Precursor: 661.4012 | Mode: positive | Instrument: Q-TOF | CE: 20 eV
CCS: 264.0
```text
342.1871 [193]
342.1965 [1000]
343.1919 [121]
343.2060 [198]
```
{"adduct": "[2M+Na]+", "formula": "C18H26FN3O"}
